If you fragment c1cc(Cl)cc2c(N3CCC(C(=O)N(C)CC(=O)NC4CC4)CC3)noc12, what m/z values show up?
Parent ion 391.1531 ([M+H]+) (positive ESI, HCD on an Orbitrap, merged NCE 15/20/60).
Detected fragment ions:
s [30-100%]: 82.065 [C5H8N+] 181.016 [C8H6ClN2O+] 263.058 [C13H12ClN2O2+] 334.095 [C16H17ClN3O3+]. m [5-30%]: 55.054 [C4H7+] 80.049 [C5H6N+] 83.073 [C5H9N+] 152.998 154.005 [C7H5ClNO+] 207.032 [C10H8ClN2O+] 235.063 [C12H12ClN2O+] 391.153 [C19H24ClN4O3+]. w [0-5%]: 44.050 [C2H6N+] 55.042 [C3H5N+] 67.042 [C4H5N+] 110.060 [C6H8NO+] 126.994 129.102 [C6H13N2O+] 194.037 [C10H9ClNO+] 195.045.
